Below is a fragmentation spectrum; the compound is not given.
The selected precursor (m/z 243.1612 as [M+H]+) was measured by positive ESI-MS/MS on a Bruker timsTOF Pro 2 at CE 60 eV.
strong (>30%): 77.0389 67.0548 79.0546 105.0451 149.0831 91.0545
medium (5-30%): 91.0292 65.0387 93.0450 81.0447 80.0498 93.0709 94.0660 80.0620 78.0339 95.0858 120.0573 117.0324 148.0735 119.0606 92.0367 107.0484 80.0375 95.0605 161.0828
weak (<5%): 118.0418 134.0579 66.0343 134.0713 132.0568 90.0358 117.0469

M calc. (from [M+H]+): 243.1612 - 1.0073 = 242.1539 Da
Mass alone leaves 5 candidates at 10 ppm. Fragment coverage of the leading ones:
C11H19FN4O -1.5 ppm, 74%
C14H18N4 +3.2 ppm, 99%
C13H23ClN2 -4.3 ppm, 49%
C13H22O4 +8.7 ppm, 38%
Assigned: C14H18N4; ppm error +3.2; rings + double bonds 8.
Candidate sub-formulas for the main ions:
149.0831 C7H9N4+, loss of C7H10
105.0451 C6H5N2+, loss of C8H14N2
91.0545 C7H7+, loss of C7H12N4
79.0546 C6H7+, loss of C8H12N4
77.0389 C6H5+, loss of C8H14N4
67.0548 C5H7+, loss of C9H12N4
65.0387 C5H5+, loss of C9H14N4
Bond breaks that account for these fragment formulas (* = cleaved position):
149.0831 *Nc1nnc(C)c(C)c1C#N
105.0451 *c1nnc(C)c(C)c1*
79.0546 *C1CC=CCC1
67.0548 *CC=CCC*
The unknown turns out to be 3-{[(cyclohex-3-en-1-yl)methyl]amino}-5,6-dimethylpyridazine-4-carbonitrile; its formula is C14H18N4 and its SMILES is Cc1nnc(NCC2CC=CCC2)c(C#N)c1C.
